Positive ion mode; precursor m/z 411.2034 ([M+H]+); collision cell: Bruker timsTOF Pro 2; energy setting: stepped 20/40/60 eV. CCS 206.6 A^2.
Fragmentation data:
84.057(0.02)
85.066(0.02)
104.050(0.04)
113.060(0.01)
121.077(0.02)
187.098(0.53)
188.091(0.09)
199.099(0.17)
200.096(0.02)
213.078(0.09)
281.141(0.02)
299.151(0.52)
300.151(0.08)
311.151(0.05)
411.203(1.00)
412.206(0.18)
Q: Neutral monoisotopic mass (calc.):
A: 410.1954
Q: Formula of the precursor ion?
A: C22H27N4O4+
Q: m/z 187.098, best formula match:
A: C10H11N4+
Q: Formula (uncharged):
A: C22H26N4O4
Q: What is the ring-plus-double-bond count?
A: 12
Q: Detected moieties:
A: amide, benzene ring, pyrimidine
Q: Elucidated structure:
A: O=C(Nc1cc(NC(=O)C2CCCOC2)nc(-c2ccccc2)n1)C1CCCOC1
